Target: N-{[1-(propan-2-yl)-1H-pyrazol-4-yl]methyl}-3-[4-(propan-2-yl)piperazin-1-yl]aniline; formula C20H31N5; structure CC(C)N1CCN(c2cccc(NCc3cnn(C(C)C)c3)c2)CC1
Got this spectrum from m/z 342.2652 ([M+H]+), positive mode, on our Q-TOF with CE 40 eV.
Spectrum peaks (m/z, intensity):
- STRONG: 257.1763 [C15H21N4+] 232.1813 [C14H22N3+] 190.1350 [C11H16N3+] 123.0924 [C7H11N2+] 81.0451 [C4H5N2+]
- MEDIUM: 342.2659 [C20H32N5+] 300.2202 [C17H26N5+] 243.1600 [C14H19N4+] 220.1803 [C13H22N3+] 189.1271 [C11H15N3+] 178.1345 [C10H16N3+] 161.1077 [C10H13N2+] 147.0923 [C9H11N2+] 135.0926 [C8H11N2+] 98.0968 [C6H12N+]
- WEAK: 299.2096 [C17H25N5+] 297.1941 [C17H23N5+] 244.1699 [C14H20N4+] 111.0925 [C6H11N2+] 86.0974 [C5H12N+]
